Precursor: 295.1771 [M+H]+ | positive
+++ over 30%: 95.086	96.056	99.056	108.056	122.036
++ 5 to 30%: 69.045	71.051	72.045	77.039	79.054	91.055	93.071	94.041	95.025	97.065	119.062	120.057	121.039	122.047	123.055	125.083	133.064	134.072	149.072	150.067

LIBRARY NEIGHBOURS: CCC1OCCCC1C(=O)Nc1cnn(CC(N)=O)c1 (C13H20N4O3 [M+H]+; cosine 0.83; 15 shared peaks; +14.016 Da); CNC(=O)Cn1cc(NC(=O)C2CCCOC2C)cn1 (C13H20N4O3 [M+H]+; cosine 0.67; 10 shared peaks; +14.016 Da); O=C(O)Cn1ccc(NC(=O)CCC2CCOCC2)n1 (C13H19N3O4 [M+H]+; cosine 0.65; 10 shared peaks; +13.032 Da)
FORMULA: C14H22N4O3
FRAGMENTS: 122.036 C5H4N3O+, 96.056 C4H6N3+, 95.086 C7H11+
GROUPS: amide, pyrazole
SMILES: CNC(=O)Cn1cc(NC(=O)C2CCCOC2CC)cn1
INSTRUMENT: Bruker timsTOF Pro 2
COLLISION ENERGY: 60 eV
CCS: 176.3
